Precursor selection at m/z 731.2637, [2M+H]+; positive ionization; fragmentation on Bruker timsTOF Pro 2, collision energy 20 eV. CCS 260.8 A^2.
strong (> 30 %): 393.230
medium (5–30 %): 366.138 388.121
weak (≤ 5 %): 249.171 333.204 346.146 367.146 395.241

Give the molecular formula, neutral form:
C18H23NO5S
Number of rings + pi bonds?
8
